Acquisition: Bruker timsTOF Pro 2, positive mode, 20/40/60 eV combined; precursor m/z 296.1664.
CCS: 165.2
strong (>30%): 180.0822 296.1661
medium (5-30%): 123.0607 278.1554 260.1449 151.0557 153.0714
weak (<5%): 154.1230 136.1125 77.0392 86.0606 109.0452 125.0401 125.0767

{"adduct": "[M+H]+", "formula": "C16H22FNO3", "smiles": "OC(CN1CCOc2cccc(F)c2C1)C1(O)CCCC1"}
